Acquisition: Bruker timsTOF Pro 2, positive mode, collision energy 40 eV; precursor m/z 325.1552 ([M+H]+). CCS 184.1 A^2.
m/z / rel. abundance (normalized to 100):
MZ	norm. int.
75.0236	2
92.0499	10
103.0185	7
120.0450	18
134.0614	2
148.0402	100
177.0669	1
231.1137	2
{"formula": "C19H20N2O3", "smiles": "NC(=O)c1cccc(C(=O)N2CCC(Oc3ccccc3)CC2)c1", "name": "3-(4-phenoxypiperidine-1-carbonyl)benzamide"}
